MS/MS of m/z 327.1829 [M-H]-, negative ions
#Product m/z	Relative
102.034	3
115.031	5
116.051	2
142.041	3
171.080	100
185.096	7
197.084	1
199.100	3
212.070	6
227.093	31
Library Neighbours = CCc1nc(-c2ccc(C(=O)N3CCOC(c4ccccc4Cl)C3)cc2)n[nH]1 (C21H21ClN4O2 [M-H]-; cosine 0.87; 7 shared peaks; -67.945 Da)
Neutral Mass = 328.1899
Candidate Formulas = C18H24N4O2 (+0.8 ppm), C15H30F2O3S (+5.5 ppm), C15H28N4O2S (-9.5 ppm); 30 CHNOPSFCl formulas within 10 ppm
Formula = C18H24N4O2
Groups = amide; benzene ring
Smiles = CCc1nc(-c2ccc(C(=O)NCC3(C)CCCCO3)cc2)n[nH]1
Instrument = Bruker timsTOF Pro 2
Collision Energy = 60 eV
Ccs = 208.9
